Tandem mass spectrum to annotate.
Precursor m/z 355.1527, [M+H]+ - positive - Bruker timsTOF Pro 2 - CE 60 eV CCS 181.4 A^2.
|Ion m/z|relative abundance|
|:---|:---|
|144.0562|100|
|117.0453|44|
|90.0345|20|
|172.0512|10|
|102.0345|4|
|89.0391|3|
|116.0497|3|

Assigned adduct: [M+H]+. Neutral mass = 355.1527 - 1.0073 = 354.1454 Da.
68 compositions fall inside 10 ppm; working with C17H18N6O3 (+3.9 ppm; RDBE 12).
Going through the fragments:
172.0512 C9H6N3O+, loss of C8H13N3O2
144.0562 C8H6N3+, loss of C9H13N3O3
102.0345 C7H4N+, loss of C10H15N5O3
90.0345 C6H4N+, loss of C11H15N5O3
89.0391 C7H5+, loss of C10H14N6O3
Annotated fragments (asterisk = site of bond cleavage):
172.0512 *C(=O)c1cccc(-c2ncn[nH]2)c1
144.0562 *c1cccc(-c2ncn[nH]2)c1
Output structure Cc1noc(C2C(C)OCCN2C(=O)c2cccc(-c3ncn[nH]3)c2)n1, formula C17H18N6O3.
